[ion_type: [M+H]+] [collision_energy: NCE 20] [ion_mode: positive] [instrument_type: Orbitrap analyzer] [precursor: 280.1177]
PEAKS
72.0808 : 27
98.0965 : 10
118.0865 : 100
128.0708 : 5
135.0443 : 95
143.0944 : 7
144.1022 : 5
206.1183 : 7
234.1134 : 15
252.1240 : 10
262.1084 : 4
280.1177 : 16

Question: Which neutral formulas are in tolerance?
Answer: C14H17NO5 (-0.9 ppm), C9H18ClN5O3 (+2.2 ppm), C11H18FNO6 (-5.0 ppm); 9 CHNOPSFCl formulas within 5 ppm
Question: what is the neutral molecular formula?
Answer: C14H17NO5
Question: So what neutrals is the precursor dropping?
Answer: CO (carbon monoxide) to 252.1240; CH2O2 (formic acid (or H2O + CO)) to 234.1134
Question: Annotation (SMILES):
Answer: CCCN(CC(=O)O)C(=O)C1COc2ccccc2O1
